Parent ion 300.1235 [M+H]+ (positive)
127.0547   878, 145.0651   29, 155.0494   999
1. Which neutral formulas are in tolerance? C17H17NO4 (+1.6 ppm), C11H23Cl2N3O2 (-1.7 ppm), C11H26NO2PS2 (+6.6 ppm); 34 CHNOPSFCl formulas within 10 ppm
2. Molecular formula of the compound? C17H17NO4
3. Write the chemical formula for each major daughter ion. 155.0494 C11H7O+, 127.0547 C10H7+
4. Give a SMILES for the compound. O=C(O)CC1COCCN1C(=O)c1cccc2ccccc12
5. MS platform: Bruker timsTOF Pro 2
6. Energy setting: 40 eV
7. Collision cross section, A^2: 246.2
